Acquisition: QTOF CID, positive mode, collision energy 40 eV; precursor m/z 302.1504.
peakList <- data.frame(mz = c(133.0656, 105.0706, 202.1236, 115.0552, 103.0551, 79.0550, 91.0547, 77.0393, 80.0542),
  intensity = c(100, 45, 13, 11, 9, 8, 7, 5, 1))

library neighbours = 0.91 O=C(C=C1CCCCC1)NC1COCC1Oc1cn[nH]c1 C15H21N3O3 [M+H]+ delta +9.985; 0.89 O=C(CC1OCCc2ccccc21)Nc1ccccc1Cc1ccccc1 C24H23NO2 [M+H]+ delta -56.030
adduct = [M+H]+
formula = C16H19N3O3
rdbe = 9
smiles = CCc1ccccc1C(=O)NC1COCC1Oc1cn[nH]c1
